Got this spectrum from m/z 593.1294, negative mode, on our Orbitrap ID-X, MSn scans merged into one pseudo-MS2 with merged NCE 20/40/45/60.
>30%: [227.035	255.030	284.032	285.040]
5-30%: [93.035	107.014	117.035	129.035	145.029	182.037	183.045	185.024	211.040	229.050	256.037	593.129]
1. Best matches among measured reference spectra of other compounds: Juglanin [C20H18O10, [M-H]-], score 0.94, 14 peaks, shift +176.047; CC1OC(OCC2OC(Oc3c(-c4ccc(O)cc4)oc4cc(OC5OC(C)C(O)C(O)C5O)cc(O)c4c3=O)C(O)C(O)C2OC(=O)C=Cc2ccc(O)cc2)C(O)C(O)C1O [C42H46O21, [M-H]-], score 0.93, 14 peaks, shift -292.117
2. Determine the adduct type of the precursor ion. [M-H]-
3. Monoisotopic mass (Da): 594.1373
4. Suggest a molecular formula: C30H26O13
5. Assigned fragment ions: 285.040 C15H9O6-, 284.032 C15H8O6-, 255.030 C14H7O5-, 229.050 C13H9O4-, 227.035 C13H7O4-
6. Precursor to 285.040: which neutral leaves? C15H16O7
7. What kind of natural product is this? Shikimates and Phenylpropanoids; Flavonoids; Flavonols
8. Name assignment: Tiliroside
9. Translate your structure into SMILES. c1cc(O)ccc1-c1oc2cc(O)cc(O)c2c(=O)c1OC1OC(COC(=O)C=Cc2ccc(O)cc2)C(O)C(O)C1O
10. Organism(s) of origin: Quercus ilex, Phlomoides spectabilis, Pteridium aquilinum, Platanus orientalis and others
